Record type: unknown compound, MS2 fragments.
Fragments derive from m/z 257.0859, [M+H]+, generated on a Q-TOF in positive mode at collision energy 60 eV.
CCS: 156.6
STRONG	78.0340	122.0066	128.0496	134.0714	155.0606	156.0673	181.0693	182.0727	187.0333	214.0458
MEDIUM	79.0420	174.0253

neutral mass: 256.0783
precursor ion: C13H13N4S+
fragments: 134.0714 C7H8N3+; 122.0066 C6H4NS+; 78.0340 C5H4N+
formula: C13H12N4S
rdbe: 10
groups: nitrile; thioether; pyridine
smiles: Cc1nnc(SCc2ccncc2)c(C#N)c1C
